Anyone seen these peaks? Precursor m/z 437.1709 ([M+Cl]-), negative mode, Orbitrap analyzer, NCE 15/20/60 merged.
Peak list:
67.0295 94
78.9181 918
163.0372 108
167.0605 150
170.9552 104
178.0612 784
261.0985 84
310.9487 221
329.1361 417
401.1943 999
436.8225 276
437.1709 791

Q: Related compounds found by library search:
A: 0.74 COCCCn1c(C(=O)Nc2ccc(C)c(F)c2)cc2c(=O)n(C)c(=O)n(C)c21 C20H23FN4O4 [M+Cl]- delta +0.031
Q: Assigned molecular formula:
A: C19H26N6O4
Q: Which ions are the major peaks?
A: 401.1943 C19H25N6O4-; 329.1361 C15H17N6O3-; 67.0295 C3H3N2-
Q: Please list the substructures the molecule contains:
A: amide, methoxy, imidazole, pyrimidine
Q: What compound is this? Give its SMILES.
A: COCCCn1c(C(=O)NCCCn2ccnc2)cc2c(=O)n(C)c(=O)n(C)c21
